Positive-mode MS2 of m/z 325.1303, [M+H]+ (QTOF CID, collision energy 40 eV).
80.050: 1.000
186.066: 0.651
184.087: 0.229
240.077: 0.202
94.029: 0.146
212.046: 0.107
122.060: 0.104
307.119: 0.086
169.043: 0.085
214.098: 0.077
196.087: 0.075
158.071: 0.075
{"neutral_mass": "324.1222", "candidate_formulas": "C17H16N4O3 (+2.4 ppm), C9H17F5N4O3 (+2.9 ppm), C13H21FO8 (+3.0 ppm), C16H20O7 (+6.5 ppm), C11H21ClN4O5 (+9.2 ppm); 50 CHNOPSFCl formulas within 10 ppm", "formula": "C17H16N4O3", "smiles": "c1(-n2ccc(C(=O)O)n2)cccc(NC(=O)CCn2cccc2)c1"}
